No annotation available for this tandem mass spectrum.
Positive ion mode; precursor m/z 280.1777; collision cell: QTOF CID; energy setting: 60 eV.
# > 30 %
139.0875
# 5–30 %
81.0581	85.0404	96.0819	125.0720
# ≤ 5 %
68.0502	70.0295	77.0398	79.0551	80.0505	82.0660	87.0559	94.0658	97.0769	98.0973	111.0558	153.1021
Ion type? [M+H]+. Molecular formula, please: C13H21N5O2. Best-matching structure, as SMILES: C1(N2CCNC2=O)CCN(Cc2nc(CC)no2)CC1.
